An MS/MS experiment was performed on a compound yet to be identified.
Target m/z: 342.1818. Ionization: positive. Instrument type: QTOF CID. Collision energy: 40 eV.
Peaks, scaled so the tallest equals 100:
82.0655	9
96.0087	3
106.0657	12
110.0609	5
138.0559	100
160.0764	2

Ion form [M+H]+; neutral M computed as 342.1818 - 1.0073 = 341.1745.
Formula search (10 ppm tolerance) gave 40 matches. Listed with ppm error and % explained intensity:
C16H24FN3O4 -1.6 ppm, 100%
C19H23N3O3 +1.7 ppm, 100%
C17H28NO4P -3.1 ppm, 100%
Tied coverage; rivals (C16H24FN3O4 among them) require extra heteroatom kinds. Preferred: C19H23N3O3, +1.7 ppm, RDBE 10.
Can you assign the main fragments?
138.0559 C7H8NO2+, loss of C12H16N2O
110.0609 C6H8NO+, loss of C13H16N2O2
106.0657 C7H8N+, loss of C12H16N2O3
82.0655 C5H8N+, loss of C14H16N2O3
Answer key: N-ethyl-N-(2-oxo-1-phenylpyrrolidin-3-yl)-5-(propan-2-yl)-1,3-oxazole-4-carboxamide (C19H23N3O3); SMILES c1cccc(N2CCC(N(CC)C(=O)c3ncoc3C(C)C)C2=O)c1
